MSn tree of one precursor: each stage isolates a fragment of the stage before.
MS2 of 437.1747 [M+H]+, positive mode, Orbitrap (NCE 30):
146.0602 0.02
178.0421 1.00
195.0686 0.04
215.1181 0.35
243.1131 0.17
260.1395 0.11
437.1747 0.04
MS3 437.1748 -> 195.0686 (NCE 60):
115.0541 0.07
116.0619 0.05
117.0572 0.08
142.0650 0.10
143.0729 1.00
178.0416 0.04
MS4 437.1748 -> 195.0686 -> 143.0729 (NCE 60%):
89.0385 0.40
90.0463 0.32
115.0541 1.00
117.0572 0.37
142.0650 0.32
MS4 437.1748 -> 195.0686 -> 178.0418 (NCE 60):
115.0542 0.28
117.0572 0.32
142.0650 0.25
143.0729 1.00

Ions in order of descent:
C24H26ClN4O2+ -(C14H14N2O2)-> C10H12ClN2+ -(ClH3N)-> C10H9N+
C24H26ClN4O2+ -(C14H14N2O2)-> C10H12ClN2+ -(H3N)-> C10H9ClN+
{"formula": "C24H25ClN4O2", "smiles": "CC(C)Cn1nc(CC(=O)NCCc2c[nH]c3ccc(Cl)cc23)c2ccccc2c1=O"}
